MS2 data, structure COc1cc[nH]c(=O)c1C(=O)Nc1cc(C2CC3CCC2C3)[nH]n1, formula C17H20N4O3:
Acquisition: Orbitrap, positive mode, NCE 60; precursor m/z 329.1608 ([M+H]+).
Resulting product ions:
| m/z | rel. int. | ion |
|---|---|---|
| 56.0495 | 4 |  |
| 84.0556 | 3 | C3H6N3+ |
| 94.0288 | 2 | C5H4NO+ |
| 95.0855 | 6 | C7H11+ |
| 109.0159 | 2 | C5H3NO2+ |
| 124.0394 | 2 | C6H6NO2+ |
| 126.0550 | 2 | C6H8NO2+ |
| 152.0343 | 41 | C7H6NO3+ |
| 170.0449 | 100 |  |
| 178.1341 | 29 | C10H16N3+ |
